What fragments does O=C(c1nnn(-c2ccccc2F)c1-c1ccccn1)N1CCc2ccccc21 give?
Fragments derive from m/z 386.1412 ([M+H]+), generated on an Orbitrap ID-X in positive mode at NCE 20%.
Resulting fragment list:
> 30 %	239.061, 267.068, 386.141
5–30 %	118.065, 146.060, 213.082, 241.077, 330.140, 358.134
≤ 5 %	199.066, 209.107, 211.067, 212.074, 221.107, 229.077, 257.072, 338.128
